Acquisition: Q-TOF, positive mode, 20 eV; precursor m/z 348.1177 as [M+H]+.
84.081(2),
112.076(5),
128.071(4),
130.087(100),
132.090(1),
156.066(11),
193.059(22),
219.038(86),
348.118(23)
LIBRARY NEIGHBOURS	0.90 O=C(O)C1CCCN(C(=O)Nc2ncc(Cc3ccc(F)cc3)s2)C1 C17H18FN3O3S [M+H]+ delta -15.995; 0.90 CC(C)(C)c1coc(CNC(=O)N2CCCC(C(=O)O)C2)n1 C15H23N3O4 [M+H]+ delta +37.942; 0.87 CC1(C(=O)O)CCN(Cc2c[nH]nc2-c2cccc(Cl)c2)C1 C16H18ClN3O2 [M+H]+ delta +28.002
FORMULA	C14H16F3N3O4
SMILES	O=C(O)C1CCCN(C(=O)Nc2cccn(CC(F)(F)F)c2=O)C1
